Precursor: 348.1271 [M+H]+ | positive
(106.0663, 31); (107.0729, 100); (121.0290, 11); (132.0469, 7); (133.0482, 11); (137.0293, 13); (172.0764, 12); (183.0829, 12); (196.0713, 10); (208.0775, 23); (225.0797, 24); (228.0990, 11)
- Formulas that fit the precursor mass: C12H27Cl2N3O2S (-0.8 ppm), C19H17N5S (-1.9 ppm), C18H21NO4S (+2.0 ppm), C11H16ClF2N9 (+3.7 ppm); 72 CHNOPSFCl formulas within 10 ppm
- Anyone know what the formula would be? C18H21NO4S
- Assign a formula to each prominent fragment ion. 225.0797 C14H11NO2+, 208.0775 C11H14NOS+, 183.0829 C10H15OS+, 121.0290 C7H5O2+, 107.0729 C7H9N+, 106.0663 C7H8N+
- Which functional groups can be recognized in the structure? amide, sulfone, phenol, benzene ring
- Identify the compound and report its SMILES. CC(C)(C)S(=O)(=O)Cc1cccc(NC(=O)c2ccccc2O)c1
- Proper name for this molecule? 2-hydroxy-N-{3-[(2-methylpropane-2-sulfonyl)methyl]phenyl}benzamide
- Instrument: Bruker timsTOF Pro 2
- Energy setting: 40 eV
- CCS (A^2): 182.0
